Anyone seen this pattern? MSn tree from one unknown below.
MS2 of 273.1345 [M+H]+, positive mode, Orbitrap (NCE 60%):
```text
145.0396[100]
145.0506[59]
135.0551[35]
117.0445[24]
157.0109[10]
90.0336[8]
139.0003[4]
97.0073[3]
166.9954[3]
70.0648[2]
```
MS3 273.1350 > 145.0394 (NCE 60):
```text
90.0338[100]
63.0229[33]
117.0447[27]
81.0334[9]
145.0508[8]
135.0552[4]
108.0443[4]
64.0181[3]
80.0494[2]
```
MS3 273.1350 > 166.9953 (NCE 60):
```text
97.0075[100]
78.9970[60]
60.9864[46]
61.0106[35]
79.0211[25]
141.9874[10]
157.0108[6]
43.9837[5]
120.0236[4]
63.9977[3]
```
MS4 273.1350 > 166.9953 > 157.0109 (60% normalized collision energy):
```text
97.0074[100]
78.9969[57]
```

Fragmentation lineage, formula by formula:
C14H17N4O2+ -(C6H12N2O)-> C8H5N2O+
Question: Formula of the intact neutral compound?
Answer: C14H16N4O2
Question: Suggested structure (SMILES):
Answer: CC(=O)NC1CCN(C(=O)c2ccc3nc[nH]c3c2)C1
Question: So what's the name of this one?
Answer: N-[1-(1H-1,3-benzodiazole-5-carbonyl)pyrrolidin-3-yl]acetamide
